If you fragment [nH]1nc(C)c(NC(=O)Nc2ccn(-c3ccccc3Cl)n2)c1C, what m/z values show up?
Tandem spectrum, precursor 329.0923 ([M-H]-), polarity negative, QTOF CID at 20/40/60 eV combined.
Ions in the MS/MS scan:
136.051 (100), 192.034 (51), 110.072 (50), 329.092 (47), 95.049 (13), 261.087 (4), 128.053 (3)
CCS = 186.6
